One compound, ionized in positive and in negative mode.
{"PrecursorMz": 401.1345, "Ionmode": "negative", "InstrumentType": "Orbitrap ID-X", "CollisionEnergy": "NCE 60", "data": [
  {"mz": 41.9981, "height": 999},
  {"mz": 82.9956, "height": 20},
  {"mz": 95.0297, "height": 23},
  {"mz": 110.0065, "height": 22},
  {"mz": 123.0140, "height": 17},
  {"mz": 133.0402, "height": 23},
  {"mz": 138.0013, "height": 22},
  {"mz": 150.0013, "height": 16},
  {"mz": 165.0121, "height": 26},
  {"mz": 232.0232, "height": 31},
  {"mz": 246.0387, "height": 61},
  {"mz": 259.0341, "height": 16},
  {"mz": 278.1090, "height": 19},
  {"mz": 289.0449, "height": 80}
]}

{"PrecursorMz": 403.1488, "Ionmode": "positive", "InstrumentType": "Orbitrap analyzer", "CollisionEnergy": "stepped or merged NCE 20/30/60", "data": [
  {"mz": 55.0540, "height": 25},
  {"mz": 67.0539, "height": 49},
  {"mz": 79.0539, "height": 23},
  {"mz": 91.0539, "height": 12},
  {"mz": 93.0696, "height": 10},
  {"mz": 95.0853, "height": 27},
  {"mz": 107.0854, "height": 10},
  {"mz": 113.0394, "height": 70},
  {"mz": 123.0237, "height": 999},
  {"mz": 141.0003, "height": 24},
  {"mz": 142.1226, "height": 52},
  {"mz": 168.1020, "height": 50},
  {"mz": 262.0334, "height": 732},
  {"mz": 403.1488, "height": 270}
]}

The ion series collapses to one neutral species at 402.1418 from 401.1345 as [M-H]-; 402.1415 from 403.1488 as [M+H]+.
formula	C21H23FN2O3S
fragments	from the [M-H]- precursor, 289.0449 C14H10FN2O2S-; 41.9981 CNO-
smiles	Cc1cc(NC(=O)c2cccc(F)c2)sc1C(=O)N1CC(C2CCOCC2)C1
